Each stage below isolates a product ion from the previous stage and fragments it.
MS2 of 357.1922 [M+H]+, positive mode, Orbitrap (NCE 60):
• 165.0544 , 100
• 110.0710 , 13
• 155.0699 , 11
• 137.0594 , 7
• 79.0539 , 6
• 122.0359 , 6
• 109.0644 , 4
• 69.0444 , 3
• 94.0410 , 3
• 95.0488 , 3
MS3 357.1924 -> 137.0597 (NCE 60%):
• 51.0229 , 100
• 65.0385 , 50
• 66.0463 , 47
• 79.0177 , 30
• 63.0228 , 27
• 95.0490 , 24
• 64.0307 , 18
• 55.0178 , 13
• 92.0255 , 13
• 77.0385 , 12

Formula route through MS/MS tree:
C19H25N4O3+ -(C11H16N4O)-> C8H9O2+
Formula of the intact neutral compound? C19H24N4O3
Candidate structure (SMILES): COc1ccc(C(=O)N2CCC(Nc3ccnc(C)n3)CC2)cc1OC
